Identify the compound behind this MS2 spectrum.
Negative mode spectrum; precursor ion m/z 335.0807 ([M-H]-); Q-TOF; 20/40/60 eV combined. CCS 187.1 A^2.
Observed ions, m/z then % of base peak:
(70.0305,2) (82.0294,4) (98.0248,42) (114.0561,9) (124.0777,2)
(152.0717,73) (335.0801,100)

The [M-H]- assignment implies a neutral mass of 335.0807 + 1.0073 = 336.0880 Da.
formula_candidates=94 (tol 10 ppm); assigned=C16H17ClN2O4; error=+0.9 ppm; rdbe=9
Given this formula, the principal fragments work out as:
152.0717 C8H10NO2-, loss of C8H6ClNO2
114.0561 C5H8NO2-, loss of C11H8ClNO2
98.0248 C4H4NO2-, loss of C12H12ClNO2
82.0294 C4H4NO-, loss of C12H12ClNO3
The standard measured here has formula C16H17ClN2O4 and structure C(=O)(C1CC(=O)N(c2ccc(Cl)cc2)C1)N1CCC(C(=O)O)C1.
